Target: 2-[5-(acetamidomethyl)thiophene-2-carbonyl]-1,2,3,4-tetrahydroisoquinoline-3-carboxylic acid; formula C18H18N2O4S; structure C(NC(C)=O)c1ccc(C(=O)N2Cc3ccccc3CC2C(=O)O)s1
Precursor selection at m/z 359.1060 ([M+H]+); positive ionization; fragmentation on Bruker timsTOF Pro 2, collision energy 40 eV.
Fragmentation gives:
{182.0278 [100%] C8H8NO2S+; 112.0222 [80%] C5H6NS+; 132.0816 [9%] C9H10N+; 140.0176 [6%] C6H6NOS+; 78.0349 [6%]; 154.0332 [5%] C7H8NOS+; 110.9908 [4%] C5H3OS+; 97.0119 [4%] C5H5S+; 130.0664 [2%] C9H8N+}
